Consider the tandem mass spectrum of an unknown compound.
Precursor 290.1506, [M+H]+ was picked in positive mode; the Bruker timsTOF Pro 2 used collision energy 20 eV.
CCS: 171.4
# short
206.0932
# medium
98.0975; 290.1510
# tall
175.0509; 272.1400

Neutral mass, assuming [M+H]+: 290.1506 - 1.0073 = 289.1433 Da.
Note: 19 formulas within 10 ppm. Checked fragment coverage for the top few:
C8H19N9OS 0.0 ppm, 100%
C12H20FN3O4 -1.6 ppm, 100%
C15H19N3O3 +2.4 ppm, 100%
Candidate C15H19N3O3 preferred (+2.4 ppm, RDBE 8); candidates such as C8H19N9OS achieve the same coverage only with more heteroatom kinds.
Explaining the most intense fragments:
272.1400 C15H18N3O2+, loss of water (H2O)
206.0932 C10H12N3O2+, loss of C5H8O
175.0509 C9H7N2O2+, loss of C6H13NO
98.0975 C6H12N+, loss of C9H8N2O3
Our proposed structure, CN(CC1(CO)CC1)C(=O)c1ccc2[nH]c(=O)n(C)c2c1, matches the formula C15H19N3O3.
